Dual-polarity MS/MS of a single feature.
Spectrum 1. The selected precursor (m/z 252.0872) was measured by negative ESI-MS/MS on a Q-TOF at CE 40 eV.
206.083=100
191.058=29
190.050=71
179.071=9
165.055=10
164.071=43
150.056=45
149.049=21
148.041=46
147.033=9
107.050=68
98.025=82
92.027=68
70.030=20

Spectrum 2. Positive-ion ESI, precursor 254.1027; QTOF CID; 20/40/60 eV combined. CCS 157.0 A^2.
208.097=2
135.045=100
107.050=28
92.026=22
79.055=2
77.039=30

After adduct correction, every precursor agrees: 253.0945 from 252.0872 as [M-H]-; 253.0954 from 254.1027 as [M+H]+.
FORMULA	C12H15NO5
FRAGMENTS	from the [M-H]- precursor, 206.083 C11H12NO3-; 190.050 C10H8NO3-; 107.050 C7H7O-; 98.025 C4H4NO2-; 92.027 C6H4O-
SMILES	COc1cccc(C(=O)NCC(C)(O)C(=O)O)c1
